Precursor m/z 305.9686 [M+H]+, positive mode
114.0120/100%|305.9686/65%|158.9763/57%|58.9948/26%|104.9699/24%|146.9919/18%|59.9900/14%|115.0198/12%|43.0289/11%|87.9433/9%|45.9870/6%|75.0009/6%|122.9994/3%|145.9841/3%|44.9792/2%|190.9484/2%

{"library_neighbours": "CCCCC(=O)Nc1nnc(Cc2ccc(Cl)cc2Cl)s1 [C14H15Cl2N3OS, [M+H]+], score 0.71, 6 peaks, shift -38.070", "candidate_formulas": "C10H9Cl2N3S2 (-0.6 ppm), C10H2F3NO5S (+2.4 ppm), C7H10Cl2NO6P (-3.1 ppm); 23 CHNOPSFCl formulas within 5 ppm", "formula": "C10H9Cl2N3S2", "fragments": "158.9763 C7H5Cl2+, 146.9919 C3H5N3S2+, 115.0198 C3H5N3S+, 114.0120 C3H4N3S+, 58.9948 C2H3S+", "smiles": "Nc1nnc(CSCc2ccc(Cl)cc2Cl)s1", "instrument": "Orbitrap ID-X", "collision_energy": "NCE 20/30/60 merged"}
